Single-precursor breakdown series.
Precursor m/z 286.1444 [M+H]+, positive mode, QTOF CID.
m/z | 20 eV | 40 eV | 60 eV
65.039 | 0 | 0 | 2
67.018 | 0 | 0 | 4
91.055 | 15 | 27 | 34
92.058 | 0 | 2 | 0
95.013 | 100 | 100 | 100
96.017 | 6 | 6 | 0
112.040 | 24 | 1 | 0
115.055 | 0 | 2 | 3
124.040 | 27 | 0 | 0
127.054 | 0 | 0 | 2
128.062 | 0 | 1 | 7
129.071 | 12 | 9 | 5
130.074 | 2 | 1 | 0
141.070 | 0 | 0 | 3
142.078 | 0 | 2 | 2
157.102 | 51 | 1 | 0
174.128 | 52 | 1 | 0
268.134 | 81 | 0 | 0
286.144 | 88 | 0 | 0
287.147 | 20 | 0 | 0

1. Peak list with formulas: 268.134 C17H18NO2+, 174.128 C12H16N+, 157.102 C12H13+, 129.071 C10H9+, 124.040 C6H6NO2+, 112.040 C5H6NO2+, 95.013 C5H3O2+, 91.055 C7H7+
2. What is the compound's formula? C17H19NO3
3. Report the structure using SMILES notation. O=C(c1ccoc1)N1CCCC1(CO)Cc1ccccc1
4. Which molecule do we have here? [2-benzyl-1-(furan-3-carbonyl)pyrrolidin-2-yl]methanol
